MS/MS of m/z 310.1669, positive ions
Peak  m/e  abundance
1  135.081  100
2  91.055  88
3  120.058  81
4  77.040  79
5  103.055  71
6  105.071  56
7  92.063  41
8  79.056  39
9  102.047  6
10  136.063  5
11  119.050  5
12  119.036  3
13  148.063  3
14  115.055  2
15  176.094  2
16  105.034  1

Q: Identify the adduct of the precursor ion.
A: [M+H]+
Q: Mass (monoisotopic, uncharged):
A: 309.1590
Q: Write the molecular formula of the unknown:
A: C17H19N5O
Q: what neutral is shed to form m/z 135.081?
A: C8H9N5
Q: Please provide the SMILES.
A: COc1cc(CNc2ncnc3c2ncn3C2CC2)ccc1C
Q: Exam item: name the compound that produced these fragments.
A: 9-cyclopropyl-N-[(3-methoxy-4-methylphenyl)methyl]-9H-purin-6-amine
Q: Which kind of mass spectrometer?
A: Bruker timsTOF Pro 2
Q: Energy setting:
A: 60 eV
Q: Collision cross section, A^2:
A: 175.9
